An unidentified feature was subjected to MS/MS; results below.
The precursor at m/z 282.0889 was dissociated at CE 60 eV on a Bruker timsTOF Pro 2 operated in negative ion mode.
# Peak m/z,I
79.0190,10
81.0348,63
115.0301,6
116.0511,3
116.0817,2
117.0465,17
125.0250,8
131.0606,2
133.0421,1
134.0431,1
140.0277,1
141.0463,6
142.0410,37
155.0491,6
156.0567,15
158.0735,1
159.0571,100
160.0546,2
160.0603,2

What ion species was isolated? [M-H]-
Elemental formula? C15H13N3O3
Which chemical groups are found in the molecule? amide; benzene ring; furan
Structural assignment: CC(=O)Nc1ccccc1-c1noc(-c2ccoc2C)n1
